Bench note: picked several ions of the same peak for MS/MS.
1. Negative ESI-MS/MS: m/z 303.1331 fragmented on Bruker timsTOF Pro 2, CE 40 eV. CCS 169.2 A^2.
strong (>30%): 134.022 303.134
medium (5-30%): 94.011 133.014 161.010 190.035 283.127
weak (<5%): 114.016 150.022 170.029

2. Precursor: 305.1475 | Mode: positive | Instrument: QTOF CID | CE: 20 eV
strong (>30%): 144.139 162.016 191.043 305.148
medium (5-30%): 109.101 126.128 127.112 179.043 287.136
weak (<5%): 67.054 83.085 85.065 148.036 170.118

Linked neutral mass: 304.1404 from 303.1331 as [M-H]-, 304.1402 from 305.1475 as [M+H]+
1. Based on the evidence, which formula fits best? C14H19F3N2O2
2. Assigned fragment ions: from the [M-H]- precursor, 283.127 C14H17F2N2O2-; 161.010 C6H2F3NO-; 134.022 C5H3F3N-; 133.014 C5H2F3N-; 114.016 C5H2F2N-
3. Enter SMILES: C(=O)(NCC1(CC)CCOCC1)c1ccc(C(F)(F)F)[nH]1
